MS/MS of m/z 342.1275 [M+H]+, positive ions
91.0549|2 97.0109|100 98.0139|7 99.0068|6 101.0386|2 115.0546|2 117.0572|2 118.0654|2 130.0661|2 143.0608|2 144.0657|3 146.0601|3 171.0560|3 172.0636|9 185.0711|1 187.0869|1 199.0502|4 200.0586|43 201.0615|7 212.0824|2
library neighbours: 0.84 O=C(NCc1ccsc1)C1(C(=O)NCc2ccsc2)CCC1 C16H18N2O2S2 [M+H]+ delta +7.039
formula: C18H19N3O2S
fragments: 200.0586 C11H8N2O2+; 172.0636 C10H8N2O+; 97.0109 C5H5S+
groups: amide, methoxy, benzene ring, thiophene, pyrazole
smiles: COc1ccccc1-c1nn(C)cc1C(=O)N(C)Cc1ccsc1
instrument: Bruker timsTOF Pro 2
collision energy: 60 eV
ccs: 180.5
